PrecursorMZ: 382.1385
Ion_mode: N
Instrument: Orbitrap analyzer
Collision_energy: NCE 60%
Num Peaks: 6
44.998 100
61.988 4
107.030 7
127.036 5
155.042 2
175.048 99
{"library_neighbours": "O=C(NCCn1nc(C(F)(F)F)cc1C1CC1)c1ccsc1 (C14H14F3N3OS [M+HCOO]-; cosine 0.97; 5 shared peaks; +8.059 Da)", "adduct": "[M+HCOO]-", "candidate_formulas": "C17H18F3N3O (+0.3 ppm), C15H15N9O (+1.0 ppm), C7H16F5N9O (+1.5 ppm); 23 CHNOPSFCl formulas within 5 ppm", "formula": "C17H18F3N3O", "precursor_ion": "C18H19F3N3O3-", "groups": "amide, benzene ring, pyrazole, trifluoromethyl", "smiles": "Cc1ccccc1C(=O)NCCn1nc(C(F)(F)F)cc1C1CC1"}
